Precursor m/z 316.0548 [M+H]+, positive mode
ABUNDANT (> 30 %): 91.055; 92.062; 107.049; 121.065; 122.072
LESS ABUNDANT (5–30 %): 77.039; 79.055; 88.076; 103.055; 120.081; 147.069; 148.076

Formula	C13H18BrNO3
Smiles	C(O)C(c1cc(OC)ccc1Br)N(C)C(=O)CC
Instrument	Bruker timsTOF Pro 2
Collision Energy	60 eV
Ccs	234.9
